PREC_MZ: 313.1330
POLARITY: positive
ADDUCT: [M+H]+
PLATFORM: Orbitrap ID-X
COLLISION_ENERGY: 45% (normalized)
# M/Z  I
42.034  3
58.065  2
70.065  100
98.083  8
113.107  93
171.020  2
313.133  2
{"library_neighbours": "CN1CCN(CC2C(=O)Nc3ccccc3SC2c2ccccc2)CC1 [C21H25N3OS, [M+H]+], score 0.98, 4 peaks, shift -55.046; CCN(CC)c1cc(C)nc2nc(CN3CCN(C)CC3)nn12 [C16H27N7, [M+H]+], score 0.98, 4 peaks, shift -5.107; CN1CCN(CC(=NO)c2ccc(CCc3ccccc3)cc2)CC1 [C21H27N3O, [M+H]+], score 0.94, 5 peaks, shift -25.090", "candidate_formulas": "C13H20N4O3S (+0.4 ppm), C13H18ClFN6 (-2.6 ppm), C10H18F6N2O2 (-4.9 ppm); 20 CHNOPSFCl formulas within 5 ppm", "formula": "C13H20N4O3S", "smiles": "CN1CCN(CC(=O)Nc2ccc(S(N)(=O)=O)cc2)CC1", "name": "2-(4-methylpiperazin-1-yl)-N-(4-sulfamoylphenyl)acetamide"}
